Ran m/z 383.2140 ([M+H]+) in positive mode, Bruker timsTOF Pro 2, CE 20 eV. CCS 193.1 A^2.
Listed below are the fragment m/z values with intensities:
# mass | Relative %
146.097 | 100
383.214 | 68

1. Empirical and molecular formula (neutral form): C23H27FN2O2
2. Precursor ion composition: C23H28FN2O2+
3. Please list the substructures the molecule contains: amide, aniline nitrogen, benzene ring, aryl fluoride
4. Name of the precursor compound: 2-(2,3-dihydro-1H-indol-1-yl)-N-{[4-(4-fluorophenyl)oxan-4-yl]methyl}propanamide
5. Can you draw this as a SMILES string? CC(C(=O)NCC1(c2ccc(F)cc2)CCOCC1)N1CCc2ccccc21
